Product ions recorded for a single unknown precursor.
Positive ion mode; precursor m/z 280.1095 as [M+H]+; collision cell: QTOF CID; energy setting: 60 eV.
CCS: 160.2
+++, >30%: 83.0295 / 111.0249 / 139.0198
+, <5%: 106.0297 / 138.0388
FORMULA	C13H14FN3O3
SMILES	CC(=O)NC(C)(C)c1noc(-c2ccc(O)cc2F)n1
